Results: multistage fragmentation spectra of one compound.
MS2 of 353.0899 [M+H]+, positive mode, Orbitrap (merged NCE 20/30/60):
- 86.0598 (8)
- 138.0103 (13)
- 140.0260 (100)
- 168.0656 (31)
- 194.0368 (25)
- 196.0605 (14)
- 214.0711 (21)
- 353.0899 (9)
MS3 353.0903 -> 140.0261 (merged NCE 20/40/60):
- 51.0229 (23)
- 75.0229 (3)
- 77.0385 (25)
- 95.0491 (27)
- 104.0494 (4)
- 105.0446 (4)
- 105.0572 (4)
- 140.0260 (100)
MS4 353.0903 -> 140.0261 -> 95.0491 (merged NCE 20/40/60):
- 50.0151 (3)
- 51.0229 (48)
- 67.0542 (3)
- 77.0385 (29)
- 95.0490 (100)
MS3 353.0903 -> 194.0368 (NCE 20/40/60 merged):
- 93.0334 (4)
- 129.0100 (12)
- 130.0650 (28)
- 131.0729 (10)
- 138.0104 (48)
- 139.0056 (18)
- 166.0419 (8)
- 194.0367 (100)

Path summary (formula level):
C16H18ClN2O5+ -(C9H11NO5)-> C7H7ClN+
C16H18ClN2O5+ -(C6H9NO4)-> C10H9ClNO+
FORMULA	C16H17ClN2O5
SMILES	O=C(NC1(C(=O)O)CCOC1)C1CC(=O)N(c2ccccc2Cl)C1
